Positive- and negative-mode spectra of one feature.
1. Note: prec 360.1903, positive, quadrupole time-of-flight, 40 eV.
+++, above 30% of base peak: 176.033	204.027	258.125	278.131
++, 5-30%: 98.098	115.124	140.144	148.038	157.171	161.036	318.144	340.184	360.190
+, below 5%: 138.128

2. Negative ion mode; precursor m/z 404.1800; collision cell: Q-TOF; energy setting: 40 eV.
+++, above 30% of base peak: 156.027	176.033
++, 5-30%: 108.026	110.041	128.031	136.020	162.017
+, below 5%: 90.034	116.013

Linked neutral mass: 359.1830 from 360.1903 as [M+H]+, 359.1818 from 404.1800 as [M+HCOO]-
Q: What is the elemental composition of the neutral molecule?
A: C17H24F3N3O2
Q: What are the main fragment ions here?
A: from the [M+H]+ precursor, 318.144 C14H19F3N3O2+, 278.131 C14H17FN3O2+, 204.027 C8H5F3NO2+, 176.033 C7H5F3NO+, 148.038 C6H5F3N+
Q: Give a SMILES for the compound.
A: CC(C)N1CCCC(CNC(=O)Cn2cccc(C(F)(F)F)c2=O)C1
